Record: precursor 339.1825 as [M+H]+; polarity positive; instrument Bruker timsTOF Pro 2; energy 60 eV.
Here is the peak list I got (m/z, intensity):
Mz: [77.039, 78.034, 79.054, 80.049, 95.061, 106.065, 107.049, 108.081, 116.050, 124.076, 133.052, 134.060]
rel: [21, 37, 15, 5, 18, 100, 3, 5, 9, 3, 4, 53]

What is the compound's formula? C19H22N4O2. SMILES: CCc1cnccc1C(=O)N1CCCC(C(=O)Nc2ccccn2)C1.
